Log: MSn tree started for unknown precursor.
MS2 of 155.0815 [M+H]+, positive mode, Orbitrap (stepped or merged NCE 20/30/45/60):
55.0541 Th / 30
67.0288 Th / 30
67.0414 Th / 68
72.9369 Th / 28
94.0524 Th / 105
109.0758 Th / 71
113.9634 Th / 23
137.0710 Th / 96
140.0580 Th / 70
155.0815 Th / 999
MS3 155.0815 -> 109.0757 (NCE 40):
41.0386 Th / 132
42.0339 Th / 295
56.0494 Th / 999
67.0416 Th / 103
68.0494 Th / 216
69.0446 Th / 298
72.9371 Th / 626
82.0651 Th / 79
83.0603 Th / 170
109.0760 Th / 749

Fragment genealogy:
C7H11N2O2+ -(CH2O2)-> C6H9N2+
Formula	C7H10N2O2
Smiles	CC(C)c1cc(C(=O)O)n[nH]1
